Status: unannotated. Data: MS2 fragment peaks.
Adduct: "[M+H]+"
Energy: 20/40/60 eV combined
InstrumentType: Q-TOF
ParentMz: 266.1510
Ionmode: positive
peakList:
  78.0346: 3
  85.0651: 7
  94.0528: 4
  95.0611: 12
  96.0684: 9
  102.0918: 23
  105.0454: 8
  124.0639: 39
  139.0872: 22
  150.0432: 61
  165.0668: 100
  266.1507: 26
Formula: C13H19N3O3
Smiles: O(C)c1ncc(C)cc1NC(=O)NCC1CCCO1
